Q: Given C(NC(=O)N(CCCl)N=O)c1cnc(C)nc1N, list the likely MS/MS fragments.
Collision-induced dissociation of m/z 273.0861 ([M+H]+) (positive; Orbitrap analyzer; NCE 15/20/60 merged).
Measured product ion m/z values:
54.0337 5
81.0446 74
97.0075 2
122.0712 8 C6H8N3+
139.0005 2
165.0772 100 C7H9N4O+
194.1039 3 C8H12N5O+
